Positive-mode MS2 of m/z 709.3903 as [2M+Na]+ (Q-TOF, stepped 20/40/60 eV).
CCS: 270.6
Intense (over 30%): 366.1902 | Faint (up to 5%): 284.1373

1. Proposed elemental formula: C18H25N5O2
2. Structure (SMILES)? CN(C)c1ccnc(C(=O)NC(c2nccn2C)C2CCOCC2)c1
